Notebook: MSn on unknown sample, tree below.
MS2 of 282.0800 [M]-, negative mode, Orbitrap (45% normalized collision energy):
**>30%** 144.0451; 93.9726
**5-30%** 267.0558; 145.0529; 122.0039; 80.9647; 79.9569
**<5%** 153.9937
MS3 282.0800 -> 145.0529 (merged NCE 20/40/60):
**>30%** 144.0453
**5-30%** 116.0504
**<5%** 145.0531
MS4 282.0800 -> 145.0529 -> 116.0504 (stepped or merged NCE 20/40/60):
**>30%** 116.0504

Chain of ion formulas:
C13H16NO4S- -(C4H9O3S)-> C9H7NO- -(CHO)-> C8H6N-
Question: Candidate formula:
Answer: C13H16NO4S+
Question: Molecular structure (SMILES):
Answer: COc1ccc2c(ccc[n+]2CCCS(=O)(=O)O)c1
